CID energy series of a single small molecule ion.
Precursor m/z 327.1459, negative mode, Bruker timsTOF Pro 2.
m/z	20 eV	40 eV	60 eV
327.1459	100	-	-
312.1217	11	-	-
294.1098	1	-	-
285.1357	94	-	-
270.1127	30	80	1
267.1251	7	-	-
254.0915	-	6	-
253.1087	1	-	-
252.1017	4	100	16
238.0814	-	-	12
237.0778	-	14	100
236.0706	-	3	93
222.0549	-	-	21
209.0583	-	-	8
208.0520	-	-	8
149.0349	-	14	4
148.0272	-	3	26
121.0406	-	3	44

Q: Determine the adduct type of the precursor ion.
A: [M-H]-
Q: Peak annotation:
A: 312.1217 C16H16N4O3-; 285.1357 C15H17N4O2-; 121.0406 C6H5N2O-
Q: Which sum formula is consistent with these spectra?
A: C17H20N4O3
Q: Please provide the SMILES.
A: COc1ccc(NC(C)=O)c(NC(=O)c2ccc(N(C)C)nc2)c1
